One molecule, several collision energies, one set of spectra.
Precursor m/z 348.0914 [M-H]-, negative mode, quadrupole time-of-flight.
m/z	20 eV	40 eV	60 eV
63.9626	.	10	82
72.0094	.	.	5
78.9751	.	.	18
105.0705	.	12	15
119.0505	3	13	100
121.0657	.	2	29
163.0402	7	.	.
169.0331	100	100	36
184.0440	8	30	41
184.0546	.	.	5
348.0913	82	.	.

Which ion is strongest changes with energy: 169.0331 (C8H9O2S-) at the low end, 119.0505 (C8H7O-) at the high end.
Q: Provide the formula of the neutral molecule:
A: C17H19NO5S
Q: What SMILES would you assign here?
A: CCc1ccccc1S(=O)(=O)NC(Cc1ccc(O)cc1)C(=O)O
Q: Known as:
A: (2S)-2-(2-ethylbenzenesulfonamido)-3-(4-hydroxyphenyl)propanoic acid
